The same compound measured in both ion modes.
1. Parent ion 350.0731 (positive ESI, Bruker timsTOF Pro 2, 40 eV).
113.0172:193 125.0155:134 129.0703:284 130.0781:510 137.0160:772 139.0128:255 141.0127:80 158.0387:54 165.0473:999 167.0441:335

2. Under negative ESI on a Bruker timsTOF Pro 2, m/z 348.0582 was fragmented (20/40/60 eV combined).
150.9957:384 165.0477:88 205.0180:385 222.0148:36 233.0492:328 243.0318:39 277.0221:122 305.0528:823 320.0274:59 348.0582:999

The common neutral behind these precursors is 349.0658 from 350.0731 as [M+H]+, 349.0655 from 348.0582 as [M-H]-.
Formula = C16H16ClN3O2S
Fragments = from the [M-H]- precursor, 320.0274 C14H11ClN3O2S-; 305.0528 C15H14ClN2OS-; 277.0221 C13H10ClN2OS-; 165.0477 C10H10Cl-; 150.9957 C8H4ClO-
Smiles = NC(=O)Cc1csc(NC(=O)C2(c3ccc(Cl)cc3)CCC2)n1
